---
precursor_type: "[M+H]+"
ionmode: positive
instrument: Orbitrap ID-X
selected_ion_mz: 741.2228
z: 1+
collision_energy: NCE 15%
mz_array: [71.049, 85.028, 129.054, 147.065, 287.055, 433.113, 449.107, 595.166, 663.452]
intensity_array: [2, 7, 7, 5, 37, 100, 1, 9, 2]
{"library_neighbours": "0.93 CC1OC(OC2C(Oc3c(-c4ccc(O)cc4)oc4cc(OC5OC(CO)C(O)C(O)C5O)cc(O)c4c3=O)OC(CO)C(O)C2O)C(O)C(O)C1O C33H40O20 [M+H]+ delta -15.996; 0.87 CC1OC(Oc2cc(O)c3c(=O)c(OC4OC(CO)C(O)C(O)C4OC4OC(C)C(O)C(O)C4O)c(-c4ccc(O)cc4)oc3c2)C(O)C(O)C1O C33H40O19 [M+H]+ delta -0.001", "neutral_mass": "740.2164", "formula": "C33H40O19", "neutral_losses": "C6H10O4 (an anhydro-deoxyhexose) to 595.166", "np_class": "Shikimates and Phenylpropanoids > Flavonoids > Flavonols", "groups": "phenol, alcohol, glycoside, benzene ring", "smiles": "CC1OC(OCC2OC(Oc3c(-c4ccc(O)cc4)oc4cc(OC5OC(C)C(O)C(O)C5O)cc(O)c4c3=O)C(O)C(O)C2O)C(O)C(O)C1O", "name": "Robinin"}
